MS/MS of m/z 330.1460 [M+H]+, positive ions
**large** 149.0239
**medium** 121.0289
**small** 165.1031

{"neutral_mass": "329.1376", "candidate_formulas": "C17H19N3O4 (+3.5 ppm), C22H19NO2 (-8.7 ppm), C10H24FN5O2S2 (+9.7 ppm); 46 CHNOPSFCl formulas within 10 ppm", "formula": "C17H19N3O4", "fragments": "149.0239 C8H5O3+; 121.0289 C7H5O2+", "smiles": "Cc1nnc(CC2CCC(NC(=O)c3ccc4c(c3)OCO4)C2)o1", "name": "N-[(1S,3R)-3-[(5-methyl-1,3,4-oxadiazol-2-yl)methyl]cyclopentyl]-1,3-dioxaindane-5-carboxamide", "instrument": "Bruker timsTOF Pro 2", "collision_energy": "40 eV"}
